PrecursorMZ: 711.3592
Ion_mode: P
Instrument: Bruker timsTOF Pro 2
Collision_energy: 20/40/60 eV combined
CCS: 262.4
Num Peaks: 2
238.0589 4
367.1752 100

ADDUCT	[2M+Na]+
NEUTRAL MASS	344.1848
FORMULA	C18H24N4O3
PRECURSOR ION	C36H48N8NaO6+
FRAGMENTS	367.1752 C18H24N4NaO3+, 238.0589 C11H9N3NaO2+
SMILES	CCC1(C)CN(C(=O)NCCc2nnc(-c3ccccc3)o2)CCO1
